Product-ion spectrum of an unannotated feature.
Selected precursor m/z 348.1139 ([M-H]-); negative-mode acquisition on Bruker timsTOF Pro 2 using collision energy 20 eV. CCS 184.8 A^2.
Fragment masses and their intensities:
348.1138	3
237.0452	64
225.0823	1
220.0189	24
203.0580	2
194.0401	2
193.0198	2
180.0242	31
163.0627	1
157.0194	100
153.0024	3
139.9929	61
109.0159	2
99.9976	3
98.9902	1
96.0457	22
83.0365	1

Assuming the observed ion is [M-H]-, M is 348.1139 + 1.0073 = 349.1212 Da.
Filtering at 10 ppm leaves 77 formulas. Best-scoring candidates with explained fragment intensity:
C10H22F2N3O6P -0.7 ppm, 99%
C15H19N5O3S +0.9 ppm, 100%
C13H21FN3O5P +2.6 ppm, 99%
C10H20ClN9OS +3.4 ppm, 100%
Candidate C15H19N5O3S preferred (+0.9 ppm, RDBE 9); candidates such as C10H20ClN9OS achieve the same coverage only with more heteroatom kinds.
Major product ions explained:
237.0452 C9H9N4O2S-, loss of C6H9NO
220.0189 C9H6N3O2S-, loss of C6H12N2O
180.0242 C7H6N3OS-, loss of C8H12N2O2
157.0194 C4H5N4OS-, loss of C11H13NO2
139.9929 C4H2N3OS-, loss of C11H16N2O2
99.9976 C2H2N3S-, loss of C13H16N2O3
96.0457 C5H6NO-, loss of C10H12N4O2S
The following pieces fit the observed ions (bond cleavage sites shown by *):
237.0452 *NC(=O)CSc1nncn1Cc1ccco1
220.0189 *C(=O)CSc1nncn1Cc1ccco1
180.0242 *Sc1nncn1Cc1ccco1
157.0194 *NC(=O)CSc1nncn1*
Structure: c1nnc(SCC(=O)NC(=O)NC2CCCC2)n1Cc1ccco1 (C15H19N5O3S).
